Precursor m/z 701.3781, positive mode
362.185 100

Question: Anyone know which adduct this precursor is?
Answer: [2M+Na]+
Question: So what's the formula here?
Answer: C20H25N3O2
Question: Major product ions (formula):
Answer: 362.185 C20H25N3NaO2+
Question: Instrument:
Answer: Bruker timsTOF Pro 2
Question: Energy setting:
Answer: 20/40/60 eV combined
Question: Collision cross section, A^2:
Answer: 278.2
